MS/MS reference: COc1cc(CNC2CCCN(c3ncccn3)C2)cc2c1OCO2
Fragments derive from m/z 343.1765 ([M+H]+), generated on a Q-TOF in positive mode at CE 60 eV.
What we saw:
165.055:100 77.039:59 120.021:32 92.026:17 79.054:16 122.036:13 94.041:8 135.044:7
